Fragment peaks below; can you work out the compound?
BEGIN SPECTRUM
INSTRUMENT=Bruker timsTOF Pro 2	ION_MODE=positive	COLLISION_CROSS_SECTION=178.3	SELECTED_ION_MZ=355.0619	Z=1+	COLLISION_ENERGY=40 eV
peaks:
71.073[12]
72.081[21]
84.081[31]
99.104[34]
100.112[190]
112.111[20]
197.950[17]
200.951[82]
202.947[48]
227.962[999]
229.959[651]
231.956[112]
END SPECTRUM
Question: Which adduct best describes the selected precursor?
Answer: [M+H]+
Question: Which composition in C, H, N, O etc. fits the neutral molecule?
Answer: C16H16Cl2N2O3
Question: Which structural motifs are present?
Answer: amide, imide, benzene ring, aryl chloride
Question: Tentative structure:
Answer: C=C(C)CN(CC)C(=O)CN1C(=O)c2cc(Cl)c(Cl)cc2C1=O
Question: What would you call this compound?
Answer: 2-(5,6-dichloro-1,3-dioxo-2,3-dihydro-1H-isoindol-2-yl)-N-ethyl-N-(2-methylprop-2-en-1-yl)acetamide
